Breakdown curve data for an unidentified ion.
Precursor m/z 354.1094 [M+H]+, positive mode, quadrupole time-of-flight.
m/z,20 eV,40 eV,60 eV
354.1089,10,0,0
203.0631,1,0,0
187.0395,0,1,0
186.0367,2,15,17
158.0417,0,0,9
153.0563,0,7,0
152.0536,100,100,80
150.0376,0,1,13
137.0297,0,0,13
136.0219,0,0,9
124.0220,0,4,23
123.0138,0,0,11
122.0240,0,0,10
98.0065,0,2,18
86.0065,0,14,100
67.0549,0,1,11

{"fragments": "150.0376 C8H8NS+; 137.0297 C7H7NS+; 124.0220 C6H6NS+; 123.0138 C6H5NS+; 122.0240 C6H4NO2+; 86.0065 C3H4NS+; 67.0549 C5H7+", "formula": "C16H17F2N3O2S", "smiles": "O=C(NC1(c2nccs2)CCCC1)c1ccc(OCC(F)F)nc1"}
